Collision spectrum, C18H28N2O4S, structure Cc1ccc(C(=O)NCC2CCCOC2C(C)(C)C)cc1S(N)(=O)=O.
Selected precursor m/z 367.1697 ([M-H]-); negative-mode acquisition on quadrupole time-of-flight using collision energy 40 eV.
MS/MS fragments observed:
{"mz": [367.1704,79.9810,170.0280,303.2079,106.0665,149.0716,106.0424],
 "RelativeIntensity": [100,71,26,14,3,2,2],
 "label": ["C18H27N2O4S-","H2NO2S-","C7H8NO2S-","","C7H8N-","",""]}
CCS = 198.9
